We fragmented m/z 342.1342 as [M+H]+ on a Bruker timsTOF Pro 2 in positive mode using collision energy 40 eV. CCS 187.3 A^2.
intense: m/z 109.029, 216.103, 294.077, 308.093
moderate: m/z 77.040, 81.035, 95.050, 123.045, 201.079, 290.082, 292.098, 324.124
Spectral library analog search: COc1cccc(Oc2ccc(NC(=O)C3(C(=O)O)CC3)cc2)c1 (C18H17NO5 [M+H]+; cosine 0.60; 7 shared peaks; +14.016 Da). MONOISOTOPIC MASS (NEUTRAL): 341.1263. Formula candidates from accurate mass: C19H19NO5 (+1.8 ppm), C10H24N5O4PS (-5.1 ppm), C9H18ClF2N9O (-6.4 ppm); 58 CHNOPSFCl formulas within 10 ppm. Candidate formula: C19H19NO5. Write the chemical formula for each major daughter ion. 324.124 C19H18NO4+; 308.093 C18H14NO4+; 294.077 C17H12NO4+; 216.103 C13H14NO2+; 201.079 C12H11NO2+; 109.029 C6H5O2+; 95.050 C6H7O+; 81.035 C5H5O+. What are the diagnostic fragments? 77.040 = phenyl. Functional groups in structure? carboxylic acid, amide, methoxy, benzene ring. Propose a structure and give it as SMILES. c1cccc(OC)c1Oc1ccc(NC(=O)C2(C(=O)O)CC2C)cc1. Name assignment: rac-(1R,2S)-1-{[4-(2-methoxyphenoxy)phenyl]carbamoyl}-2-methylcyclopropane-1-carboxylic acid.
